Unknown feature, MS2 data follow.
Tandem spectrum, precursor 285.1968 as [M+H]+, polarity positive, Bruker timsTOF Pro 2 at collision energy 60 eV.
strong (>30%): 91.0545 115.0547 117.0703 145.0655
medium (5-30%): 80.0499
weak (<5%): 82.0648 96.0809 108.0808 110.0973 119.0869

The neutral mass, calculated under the [M+H]+ assumption, is 285.1968 - 1.0073 = 284.1895 Da.
Filtering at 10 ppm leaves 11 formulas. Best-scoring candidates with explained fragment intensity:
C18H24N2O +2.3 ppm, 99%
C8H22F2N8O +3.7 ppm, 45%
C11H21FN8 +7.8 ppm, 55%
C11H21FN8 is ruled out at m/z 145.0655, a fragment that C18H24N2O explains as C10H9O+.
Note: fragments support C18H24N2O best. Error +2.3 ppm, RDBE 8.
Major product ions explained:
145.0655 C10H9O+, loss of C8H16N2
117.0703 C9H9+, loss of C9H16N2O
115.0547 C9H7+, loss of C9H18N2O
108.0808 C7H10N+, loss of C11H15NO
96.0809 C6H10N+, loss of C12H15NO
91.0545 C7H7+, loss of C11H18N2O; benzyl/tropylium
80.0499 C5H6N+, loss of C13H19NO
Here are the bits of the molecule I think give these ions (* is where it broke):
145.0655 *C(=O)c1cccc2c1CCC2
117.0703 *c1cccc2c1CCC2
115.0547 *c1cccc2c1CCC2
So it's c1(C(=O)N2CCCC3(CCNC3)C2)cccc2c1CCC2, which fits C18H24N2O.
